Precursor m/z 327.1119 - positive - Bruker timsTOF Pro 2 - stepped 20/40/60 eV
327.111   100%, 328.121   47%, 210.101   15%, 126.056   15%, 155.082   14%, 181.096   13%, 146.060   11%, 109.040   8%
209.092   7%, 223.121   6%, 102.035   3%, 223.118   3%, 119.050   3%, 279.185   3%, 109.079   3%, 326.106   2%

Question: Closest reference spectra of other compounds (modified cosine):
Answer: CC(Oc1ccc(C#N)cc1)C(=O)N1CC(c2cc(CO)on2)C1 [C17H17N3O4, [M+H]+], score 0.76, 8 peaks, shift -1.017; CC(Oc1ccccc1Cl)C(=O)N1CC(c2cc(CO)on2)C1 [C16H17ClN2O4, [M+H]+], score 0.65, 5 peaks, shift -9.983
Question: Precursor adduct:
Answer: [M+Na]+
Question: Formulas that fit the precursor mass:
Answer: C7H19F2N6O3P (+0.8 ppm), C16H17FN2O3 (+1.2 ppm), C14H19F3N2S (+1.9 ppm), C9H20N8S2 (-8.4 ppm); 44 CHNOPSFCl formulas within 10 ppm
Question: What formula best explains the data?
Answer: C16H17FN2O3
Question: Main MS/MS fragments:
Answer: 210.101 C10H14N2O3+; 209.092 C10H13N2O3+; 146.060 C9H8NO+; 109.040 C5H5N2O+
Question: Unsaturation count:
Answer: 9
Question: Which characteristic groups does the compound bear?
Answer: amide; benzene ring; pyridine; aryl fluoride
Question: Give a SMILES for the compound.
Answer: CC(CNC(=O)c1ccn(C)c(=O)c1)Oc1ccccc1F
